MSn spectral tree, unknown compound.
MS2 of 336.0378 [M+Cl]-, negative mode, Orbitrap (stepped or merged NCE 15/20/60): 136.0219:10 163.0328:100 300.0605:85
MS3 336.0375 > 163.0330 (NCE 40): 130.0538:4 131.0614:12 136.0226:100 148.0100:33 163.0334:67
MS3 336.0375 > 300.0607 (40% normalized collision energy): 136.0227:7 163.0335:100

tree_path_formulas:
C15H12ClFN3OS- -(ClH)-> C15H11FN3OS-
What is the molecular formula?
C15H12FN3OS
Name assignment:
1-(4-fluorophenyl)-3-(6-methyl-1,3-benzothiazol-2-yl)urea
Elucidated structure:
Cc1ccc2nc(NC(=O)Nc3ccc(F)cc3)sc2c1
